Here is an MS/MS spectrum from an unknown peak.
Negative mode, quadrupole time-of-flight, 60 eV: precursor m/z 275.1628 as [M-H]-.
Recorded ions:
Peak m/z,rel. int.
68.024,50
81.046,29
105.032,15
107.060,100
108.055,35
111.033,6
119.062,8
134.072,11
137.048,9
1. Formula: C13H20N6O
2. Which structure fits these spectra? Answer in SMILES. Cc1nn(C(C)(C)C)cc1C(C)NC(=O)c1c[nH]nn1
3. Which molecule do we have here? N-[1-(1-tert-butyl-3-methyl-1H-pyrazol-4-yl)ethyl]-1H-1,2,3-triazole-4-carboxamide
